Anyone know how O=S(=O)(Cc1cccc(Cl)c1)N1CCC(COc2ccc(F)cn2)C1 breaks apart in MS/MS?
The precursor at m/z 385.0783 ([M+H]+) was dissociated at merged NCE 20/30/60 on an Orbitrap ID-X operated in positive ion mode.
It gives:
82.0649:7 84.0806:5 112.0214:9 125.0149:100 130.0320:19 206.0732:5 207.0810:4 208.0889:18 243.0598:3 272.0509:13 321.1166:8 385.0782:18
